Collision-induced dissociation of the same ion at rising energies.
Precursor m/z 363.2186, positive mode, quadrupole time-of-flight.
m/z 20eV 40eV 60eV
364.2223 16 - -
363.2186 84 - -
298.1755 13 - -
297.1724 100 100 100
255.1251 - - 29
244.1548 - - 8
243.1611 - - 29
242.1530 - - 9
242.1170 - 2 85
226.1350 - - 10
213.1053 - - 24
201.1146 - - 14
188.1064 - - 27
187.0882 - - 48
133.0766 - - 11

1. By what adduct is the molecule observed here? [M+H]+
2. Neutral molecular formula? C22H26N4O
3. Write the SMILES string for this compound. C1CCc2nnc(-c3ccc(C)c(NC(=O)C4CC5C=CC4C5)c3)n2CC1
